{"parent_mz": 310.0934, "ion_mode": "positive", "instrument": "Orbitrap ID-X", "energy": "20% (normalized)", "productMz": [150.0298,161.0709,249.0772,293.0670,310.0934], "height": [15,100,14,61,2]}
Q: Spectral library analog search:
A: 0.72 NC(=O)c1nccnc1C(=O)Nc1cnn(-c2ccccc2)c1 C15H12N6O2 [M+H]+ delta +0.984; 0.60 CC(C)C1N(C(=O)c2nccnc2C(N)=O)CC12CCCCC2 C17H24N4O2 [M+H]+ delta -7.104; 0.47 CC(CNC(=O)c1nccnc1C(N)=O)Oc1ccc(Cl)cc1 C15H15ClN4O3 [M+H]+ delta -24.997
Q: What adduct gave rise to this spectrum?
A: [M+H]+
Q: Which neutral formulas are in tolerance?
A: C15H11N5O3 (-0.2 ppm), C7H12F5N5O3 (+0.3 ppm), C9H12N9O2P (+3.1 ppm), C10H14F3N5OS (-3.2 ppm), C12H12FN5O4 (-3.9 ppm); 25 CHNOPSFCl formulas within 5 ppm
Q: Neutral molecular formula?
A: C15H11N5O3
Q: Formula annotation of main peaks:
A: 293.0670 C15H9N4O3+; 249.0772 C14H9N4O+; 161.0709 C9H9N2O+; 150.0298 C6H4N3O2+
Q: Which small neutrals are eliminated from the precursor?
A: H3N (ammonia) to 293.0670
Q: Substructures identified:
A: amide, benzene ring
Q: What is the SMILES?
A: NC(=O)c1nccnc1C(=O)Nc1cccc(-c2ncco2)c1
